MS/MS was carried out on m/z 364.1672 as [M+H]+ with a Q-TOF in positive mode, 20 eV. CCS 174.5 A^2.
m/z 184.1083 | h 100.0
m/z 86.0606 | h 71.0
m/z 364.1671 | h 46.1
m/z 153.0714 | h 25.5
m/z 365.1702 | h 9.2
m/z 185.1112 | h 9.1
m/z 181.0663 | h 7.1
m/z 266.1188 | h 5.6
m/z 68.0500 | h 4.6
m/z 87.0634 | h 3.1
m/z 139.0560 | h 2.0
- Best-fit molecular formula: C18H22FN3O4
- Substructures: amide; alcohol; methoxy; benzene ring; pyrrolidine; aryl fluoride
- Proposed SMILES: CCc1noc(C2CC(O)CN2C(=O)CCc2cccc(OC)c2F)n1
